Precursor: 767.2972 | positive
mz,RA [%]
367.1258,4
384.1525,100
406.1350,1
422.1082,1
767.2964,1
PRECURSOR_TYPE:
[2M+H]+
Monoisotopic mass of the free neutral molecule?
383.1445
Anyone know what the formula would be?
C21H19F2N3O2
Annotated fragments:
367.1258 C21H17F2N2O2+
What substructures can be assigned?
amide; benzene ring; aryl fluoride
What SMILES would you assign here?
NC(=O)c1cccc(Cc2noc(C3(c4cc(F)cc(F)c4)CCCC3)n2)c1
Which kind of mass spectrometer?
Bruker timsTOF Pro 2
Energy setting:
20 eV
CCS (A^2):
258.8
